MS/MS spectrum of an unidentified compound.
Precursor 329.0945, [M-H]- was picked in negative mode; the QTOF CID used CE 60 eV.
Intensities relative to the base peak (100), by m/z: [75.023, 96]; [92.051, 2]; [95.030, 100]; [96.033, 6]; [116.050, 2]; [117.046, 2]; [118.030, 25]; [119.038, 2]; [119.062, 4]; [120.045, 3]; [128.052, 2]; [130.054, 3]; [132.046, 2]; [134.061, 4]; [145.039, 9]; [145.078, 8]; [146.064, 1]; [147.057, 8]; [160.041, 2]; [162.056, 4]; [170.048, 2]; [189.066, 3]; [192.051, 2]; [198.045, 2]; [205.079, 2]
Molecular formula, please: C17H15FN2O4. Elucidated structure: c1c(F)cccc1C(=O)Nc1cccc(CNC(=O)CC(=O)O)c1. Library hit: 2-({[3-(3-fluorobenzamido)phenyl]methyl}carbamoyl)acetic acid.
